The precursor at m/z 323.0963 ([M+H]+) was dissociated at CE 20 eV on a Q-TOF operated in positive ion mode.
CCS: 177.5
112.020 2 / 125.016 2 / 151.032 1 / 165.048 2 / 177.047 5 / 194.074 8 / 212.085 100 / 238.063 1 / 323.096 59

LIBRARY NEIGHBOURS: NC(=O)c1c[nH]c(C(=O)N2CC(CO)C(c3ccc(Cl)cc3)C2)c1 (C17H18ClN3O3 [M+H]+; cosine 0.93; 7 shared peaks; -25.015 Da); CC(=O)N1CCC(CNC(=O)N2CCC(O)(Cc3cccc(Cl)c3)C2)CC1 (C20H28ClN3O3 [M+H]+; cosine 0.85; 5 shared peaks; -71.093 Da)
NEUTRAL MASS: 322.0884
CANDIDATE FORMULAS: C16H16ClFN2O2 (+1.8 ppm), C15H21Cl2FO2 (-3.8 ppm), C10H17F3O8 (+4.6 ppm); 70 CHNOPSFCl formulas within 10 ppm
FORMULA: C16H16ClFN2O2
SMILES: O=C(c1cc(F)c[nH]1)N1CC(CO)C(c2ccc(Cl)cc2)C1
